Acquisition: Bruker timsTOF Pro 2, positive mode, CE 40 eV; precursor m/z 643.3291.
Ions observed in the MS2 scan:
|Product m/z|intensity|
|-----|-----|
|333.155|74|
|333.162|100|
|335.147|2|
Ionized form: [2M+Na]+. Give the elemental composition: C16H23FN2O3.
